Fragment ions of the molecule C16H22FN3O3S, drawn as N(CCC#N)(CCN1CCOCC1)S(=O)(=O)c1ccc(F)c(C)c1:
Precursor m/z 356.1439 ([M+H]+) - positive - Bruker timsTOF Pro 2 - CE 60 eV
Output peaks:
70.0655  35 C4H8N+ | 83.0295  154 | 84.0813  37 C5H10N+ | 100.0762  496 C5H10NO+ | 109.0453  1000 C7H6F+ | 114.0920  197 C6H12NO+ | 137.0514  48
Ion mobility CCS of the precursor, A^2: 176.7
